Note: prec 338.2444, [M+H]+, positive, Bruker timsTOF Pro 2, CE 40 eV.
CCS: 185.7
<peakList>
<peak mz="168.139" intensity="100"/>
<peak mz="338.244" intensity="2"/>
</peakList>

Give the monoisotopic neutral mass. 337.2365. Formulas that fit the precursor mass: C18H31N3O3 (+1.7 ppm), C16H33F2N3S (+2.4 ppm), C11H28FN9O2 (+6.3 ppm); 16 CHNOPSFCl formulas within 10 ppm. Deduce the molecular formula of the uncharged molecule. C18H31N3O3. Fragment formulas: 168.139 C10H18NO+. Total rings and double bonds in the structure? 5. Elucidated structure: C(C(=O)N1CCCC(NC(C)=O)C1)N1CCC2(CCOCC2)CC1.
